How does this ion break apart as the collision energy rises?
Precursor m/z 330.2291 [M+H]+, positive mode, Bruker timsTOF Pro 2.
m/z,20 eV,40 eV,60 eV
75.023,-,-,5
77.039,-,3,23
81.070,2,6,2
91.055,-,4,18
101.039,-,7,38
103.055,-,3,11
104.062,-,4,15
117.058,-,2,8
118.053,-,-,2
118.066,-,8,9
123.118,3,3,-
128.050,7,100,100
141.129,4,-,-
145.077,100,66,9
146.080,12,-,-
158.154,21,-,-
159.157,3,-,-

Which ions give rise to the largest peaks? 158.154 C9H20NO+, 104.062 C8H8+, 103.055 C8H7+, 101.039 C8H5+, 91.055 C7H7+, 77.039 C6H5+
Based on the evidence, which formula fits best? C18H27N5O
Propose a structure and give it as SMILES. C1CCC(CNC(C)c2ccc(-n3cnnn3)cc2)C(C(C)C)O1
